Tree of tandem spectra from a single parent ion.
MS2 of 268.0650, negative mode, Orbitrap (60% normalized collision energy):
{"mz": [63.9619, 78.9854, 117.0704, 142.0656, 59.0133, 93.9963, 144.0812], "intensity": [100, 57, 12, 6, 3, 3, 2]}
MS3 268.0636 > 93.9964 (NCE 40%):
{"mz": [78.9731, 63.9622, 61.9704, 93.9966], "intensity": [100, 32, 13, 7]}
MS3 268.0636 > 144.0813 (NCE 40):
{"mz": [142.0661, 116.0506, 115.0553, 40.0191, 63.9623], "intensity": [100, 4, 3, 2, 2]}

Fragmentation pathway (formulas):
C12H14NO4S- -(C11H10O2)-> CH4NO2S-
C12H14NO4S- -(C2H4O4S)-> C10H10N-
What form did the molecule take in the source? [M-H]-
Elemental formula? C12H15NO4S
Structure, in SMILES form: CS(=O)(=O)N1CCc2ccccc2C1CC(=O)O
